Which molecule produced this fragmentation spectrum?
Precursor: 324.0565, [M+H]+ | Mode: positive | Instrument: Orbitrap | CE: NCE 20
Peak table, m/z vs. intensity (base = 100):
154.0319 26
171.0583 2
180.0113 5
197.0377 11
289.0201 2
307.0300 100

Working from [M+H]+: M = 324.0565 - 1.0073 = 323.0492 Da.
Formula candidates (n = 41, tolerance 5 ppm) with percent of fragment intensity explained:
C13H14N3O3PS -0.4 ppm, 100%
C14H14ClN3O2S -0.9 ppm, 100%
C12H10FN5O3S +1.2 ppm, 100%
C9H11F2N5O4S -2.3 ppm, 100%
C14H14ClN3O2S and C13H14N3O3PS tie on the fragments. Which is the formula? C14H14ClN3O2S (-0.9 ppm, RDBE 9).
With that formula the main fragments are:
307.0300 C14H12ClN2O2S+, loss of ammonia (H3N)
197.0377 C8H9N2O2S+, loss of C6H6ClN
180.0113 C8H6NO2S+, loss of C6H9ClN2
154.0319 C7H8NOS+, loss of C7H7ClN2O
Formula C14H14ClN3O2S - structure Cc1sc(NC(=O)Nc2ccc(Cl)cc2)c(C(N)=O)c1C.
